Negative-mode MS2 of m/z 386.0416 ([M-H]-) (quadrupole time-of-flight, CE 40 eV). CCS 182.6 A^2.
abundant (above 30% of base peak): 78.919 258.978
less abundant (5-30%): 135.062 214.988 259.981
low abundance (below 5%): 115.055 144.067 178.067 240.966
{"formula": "C16H19BrFNO4", "smiles": "CC(Cc1ccc(F)c(Br)c1)C(=O)N1CCOC(CC(=O)O)C1"}
